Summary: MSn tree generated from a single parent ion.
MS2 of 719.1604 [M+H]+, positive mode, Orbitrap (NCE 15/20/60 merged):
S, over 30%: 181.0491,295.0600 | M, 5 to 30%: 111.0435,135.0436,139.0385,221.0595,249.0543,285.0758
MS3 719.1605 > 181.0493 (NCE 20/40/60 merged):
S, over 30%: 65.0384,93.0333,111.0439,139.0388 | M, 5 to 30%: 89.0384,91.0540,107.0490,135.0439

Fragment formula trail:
C36H31O16+ -(C27H22O12)-> C9H9O4+
- Empirical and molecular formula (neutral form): C36H30O16
- Identify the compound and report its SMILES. O=C(OC(Cc1ccc(O)c(O)c1)C(=O)O)C1=Cc2cc(O)c(O)cc2C(c2ccc(O)c(O)c2)C1C(=O)OC(Cc1ccc(O)c(O)c1)C(=O)O
- What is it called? Rabdosiin
- Which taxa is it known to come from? Arnebia euchroma, Salvia yunnanensis and others
